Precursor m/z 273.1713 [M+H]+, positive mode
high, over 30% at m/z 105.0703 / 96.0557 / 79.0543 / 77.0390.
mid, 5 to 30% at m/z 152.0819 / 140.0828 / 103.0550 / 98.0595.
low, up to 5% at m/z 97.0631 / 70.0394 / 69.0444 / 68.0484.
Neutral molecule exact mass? 272.1637. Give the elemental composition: C15H20N4O. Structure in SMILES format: CC(NCc1nnc2n1CCOCC2)c1ccccc1. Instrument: Bruker timsTOF Pro 2. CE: 60 eV. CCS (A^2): 159.4.
